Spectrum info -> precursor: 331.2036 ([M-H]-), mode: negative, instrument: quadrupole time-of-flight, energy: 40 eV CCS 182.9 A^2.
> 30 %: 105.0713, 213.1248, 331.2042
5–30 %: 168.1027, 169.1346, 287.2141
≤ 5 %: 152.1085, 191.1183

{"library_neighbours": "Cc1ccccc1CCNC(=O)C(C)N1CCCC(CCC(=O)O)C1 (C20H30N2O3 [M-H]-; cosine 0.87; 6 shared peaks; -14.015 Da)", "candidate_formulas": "C16H29FN2O4 (-0.8 ppm), C19H28N2O3 (+2.7 ppm), C12H25FN8O2 (+7.3 ppm), C19H31ClF2 (+8.0 ppm); 18 CHNOPSFCl formulas within 10 ppm", "formula": "C19H28N2O3", "precursor_ion": "C19H27N2O3-", "fragments": "287.2141 C18H27N2O-, 213.1248 C10H17N2O3-, 169.1346 C9H17N2O-, 168.1027 C9H14NO2-, 105.0713 C8H9-", "smiles": "Cc1ccccc1CCNC(=O)CN1CCCC(CC(=O)O)CC1"}
